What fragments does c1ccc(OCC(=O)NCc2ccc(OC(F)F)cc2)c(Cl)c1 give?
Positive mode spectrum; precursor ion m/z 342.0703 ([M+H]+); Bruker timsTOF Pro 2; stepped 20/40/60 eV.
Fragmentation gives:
77.0389, 6; 107.0495, 100; 141.0106, 4; 157.0465, 89; 198.0321, 6
342.0713, 4
CCS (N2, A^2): 177.8
